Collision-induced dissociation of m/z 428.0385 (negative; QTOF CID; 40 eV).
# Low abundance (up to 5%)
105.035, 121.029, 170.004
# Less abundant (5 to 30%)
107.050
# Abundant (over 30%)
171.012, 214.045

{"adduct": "[M-H]-", "candidate_formulas": "C19H15N3O5S2 (+1.1 ppm), C15H11F3N5O5P (+1.8 ppm), C17H14F2NO8P (+7.6 ppm); 282 CHNOPSFCl formulas within 10 ppm", "formula": "C19H15N3O5S2", "fragments": "214.045 C11H8N3S-, 171.012 C7H7O3S-, 107.050 C7H7O-", "smiles": "COc1ccc(C(=O)O)cc1S(=O)(=O)Nc1ccc(-c2cn3ccsc3n2)cc1"}
